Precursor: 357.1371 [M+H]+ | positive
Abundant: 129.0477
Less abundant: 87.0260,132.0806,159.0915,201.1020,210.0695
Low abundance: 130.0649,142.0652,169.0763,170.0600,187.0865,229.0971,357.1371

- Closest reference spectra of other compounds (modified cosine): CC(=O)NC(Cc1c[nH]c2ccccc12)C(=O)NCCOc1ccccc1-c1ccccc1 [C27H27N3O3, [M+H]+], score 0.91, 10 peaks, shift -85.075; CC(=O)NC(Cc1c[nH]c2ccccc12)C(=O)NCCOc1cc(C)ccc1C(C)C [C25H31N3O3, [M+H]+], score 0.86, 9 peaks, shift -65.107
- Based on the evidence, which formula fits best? C18H20N4O2S
- What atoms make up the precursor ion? C18H21N4O2S+
- functional_groups: amide, benzene ring, indole, thiazole
- SMILES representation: CC(=O)NC(Cc1c[nH]c2ccccc12)C(=O)Nc1nc(C)c(C)s1
- Which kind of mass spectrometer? Orbitrap ID-X
- Collision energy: stepped or merged NCE 20/30/60
